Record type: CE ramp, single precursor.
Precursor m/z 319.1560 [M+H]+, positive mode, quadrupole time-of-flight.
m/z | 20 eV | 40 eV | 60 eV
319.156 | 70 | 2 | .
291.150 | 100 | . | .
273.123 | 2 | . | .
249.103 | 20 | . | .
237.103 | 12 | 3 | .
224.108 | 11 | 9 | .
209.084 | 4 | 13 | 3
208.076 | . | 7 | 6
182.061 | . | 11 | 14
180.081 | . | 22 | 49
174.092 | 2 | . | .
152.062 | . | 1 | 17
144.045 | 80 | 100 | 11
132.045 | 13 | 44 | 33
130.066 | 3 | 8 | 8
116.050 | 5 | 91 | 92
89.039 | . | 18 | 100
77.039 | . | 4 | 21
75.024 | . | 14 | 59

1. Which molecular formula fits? C19H18N4O
2. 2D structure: CC1CCc2ccccc2N1C(=O)c1cccc(-n2ccnn2)c1
3. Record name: 2-methyl-1-[3-(1H-1,2,3-triazol-1-yl)benzoyl]-1,2,3,4-tetrahydroquinoline
